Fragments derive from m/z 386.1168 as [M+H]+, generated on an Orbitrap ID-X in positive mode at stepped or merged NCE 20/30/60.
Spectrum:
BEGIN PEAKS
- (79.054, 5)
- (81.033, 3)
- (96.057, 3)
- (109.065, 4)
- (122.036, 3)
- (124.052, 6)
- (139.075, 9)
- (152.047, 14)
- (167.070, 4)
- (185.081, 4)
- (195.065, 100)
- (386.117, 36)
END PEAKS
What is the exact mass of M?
385.1096
Which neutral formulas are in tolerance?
C10H23Cl2F2N5O4 (0.0 ppm), C19H19N3O4S (-0.3 ppm), C12H24F4NO4PS (-1.2 ppm), C12H21F5NO5P (+4.6 ppm); 71 CHNOPSFCl formulas within 5 ppm
Empirical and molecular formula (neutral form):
C19H19N3O4S
MS2 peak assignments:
195.065 C10H11O4+; 167.070 C9H11O3+; 139.075 C8H11O2+; 124.052 C7H8O2+; 109.065 C7H9O+; 79.054 C6H7+
Proposed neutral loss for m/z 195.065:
C9H9N3S
Structural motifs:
amide, methoxy, benzene ring
Assigned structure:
COc1cc(C(=O)Nc2nnc(Cc3ccccc3)s2)cc(OC)c1OC
State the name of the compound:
N-(5-benzyl-1,3,4-thiadiazol-2-yl)-3,4,5-trimethoxybenzamide
